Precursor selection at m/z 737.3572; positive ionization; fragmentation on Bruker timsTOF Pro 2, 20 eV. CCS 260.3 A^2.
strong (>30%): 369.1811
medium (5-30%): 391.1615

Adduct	[2M+H]+
Formula	C21H24N2O4
Fragments	369.1811 C21H25N2O4+
